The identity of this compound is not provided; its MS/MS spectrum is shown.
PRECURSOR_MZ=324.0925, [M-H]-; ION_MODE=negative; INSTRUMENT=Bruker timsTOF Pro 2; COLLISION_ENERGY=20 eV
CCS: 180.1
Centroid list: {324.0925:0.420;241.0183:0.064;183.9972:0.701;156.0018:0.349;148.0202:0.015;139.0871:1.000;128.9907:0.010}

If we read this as [M-H]-, the neutral should be 324.0925 + 1.0073 = 325.0998 Da.
Elemental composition C15H17ClFN3O2 (+1.4 ppm, RDBE 8), picked from 54 formulas within 10 ppm.
Main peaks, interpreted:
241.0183 C10H7ClFN2O2-, loss of C5H9N
183.9972 C8H4ClFNO-, loss of C7H12N2O
156.0018 C7H4ClFN-, loss of C8H12N2O2
139.0871 C7H11N2O-, loss of C8H5ClFNO
Fragment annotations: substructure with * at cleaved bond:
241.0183 *C(=O)CN(*)C(=O)NCc1ccc(F)c(Cl)c1
183.9972 *C(=O)NCc1ccc(F)c(Cl)c1
156.0018 *NCc1ccc(F)c(Cl)c1
139.0871 *N1CC(=O)N(CC2CC2)C1
Best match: O=C1CN(C(=O)NCc2ccc(F)c(Cl)c2)CN1CC1CC1 [C15H17ClFN3O2]
